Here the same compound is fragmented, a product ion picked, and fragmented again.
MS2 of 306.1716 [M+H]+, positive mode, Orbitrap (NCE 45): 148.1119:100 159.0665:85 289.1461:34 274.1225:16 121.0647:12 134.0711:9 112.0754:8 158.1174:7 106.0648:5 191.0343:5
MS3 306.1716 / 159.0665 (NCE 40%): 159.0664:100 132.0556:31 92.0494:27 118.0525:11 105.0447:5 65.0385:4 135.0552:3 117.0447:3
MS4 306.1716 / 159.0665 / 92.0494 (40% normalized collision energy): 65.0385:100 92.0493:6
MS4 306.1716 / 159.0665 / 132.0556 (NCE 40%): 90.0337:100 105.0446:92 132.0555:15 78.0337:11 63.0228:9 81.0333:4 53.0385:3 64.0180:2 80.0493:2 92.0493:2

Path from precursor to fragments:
C18H20N5+, minus C10H13N gives C8H7N4+, minus CHN gives C7H6N3+
Q: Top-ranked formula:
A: C18H19N5
Q: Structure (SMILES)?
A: CC(C)c1ccc(C2N=C(N)Nc3nc4ccccc4n32)cc1
